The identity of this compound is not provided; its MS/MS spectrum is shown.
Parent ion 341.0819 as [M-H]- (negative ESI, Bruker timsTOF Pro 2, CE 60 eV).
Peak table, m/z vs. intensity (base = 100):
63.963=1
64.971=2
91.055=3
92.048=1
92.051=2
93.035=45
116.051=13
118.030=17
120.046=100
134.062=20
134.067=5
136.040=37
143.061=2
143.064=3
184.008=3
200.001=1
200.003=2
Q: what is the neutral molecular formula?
C14H18N2O6S
Predicted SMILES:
CC1(C)CN(S(=O)(=O)c2ccc(C(N)=O)cc2)C(C(=O)O)CO1
